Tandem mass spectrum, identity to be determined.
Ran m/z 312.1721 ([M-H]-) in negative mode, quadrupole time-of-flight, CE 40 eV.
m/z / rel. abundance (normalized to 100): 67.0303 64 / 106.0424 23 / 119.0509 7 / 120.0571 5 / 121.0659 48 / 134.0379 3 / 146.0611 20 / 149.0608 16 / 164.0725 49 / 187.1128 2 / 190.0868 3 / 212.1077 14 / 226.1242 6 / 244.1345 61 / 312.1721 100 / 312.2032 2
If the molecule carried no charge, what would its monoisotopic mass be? 313.1790. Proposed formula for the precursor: C18H22N3O2-. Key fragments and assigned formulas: 244.1345 C15H18NO2-; 164.0725 C9H10NO2-; 146.0611 C9H8NO-; 121.0659 C8H9O-; 67.0303 C3H3N2-. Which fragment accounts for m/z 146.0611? C9H8NO-. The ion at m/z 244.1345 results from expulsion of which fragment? C3H4N2. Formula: C18H23N3O2. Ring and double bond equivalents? 9. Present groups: amide; phenol; benzene ring; piperidine; pyrazole. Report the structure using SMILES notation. CCc1ccc(C(=O)N2CCC(Cn3cccn3)CC2)c(O)c1.
